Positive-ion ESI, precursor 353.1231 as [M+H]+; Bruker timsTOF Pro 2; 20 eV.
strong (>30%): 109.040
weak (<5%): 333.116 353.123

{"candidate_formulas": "C16H15F3N4O2 (+3.2 ppm), C16H24ClF2O2P (-3.5 ppm), C14H12N10O2 (+3.8 ppm), C16H23F3OS2 (+4.5 ppm), C11H16ClF3N8 (+5.6 ppm); 94 CHNOPSFCl formulas within 10 ppm", "formula": "C16H15F3N4O2", "precursor_ion": "C16H16F3N4O2+", "groups": "benzene ring, pyrazole, trifluoromethyl", "smiles": "Cc1cc(-c2nc(-c3ccc(OC(C)C)cc3C(F)(F)F)no2)n[nH]1"}
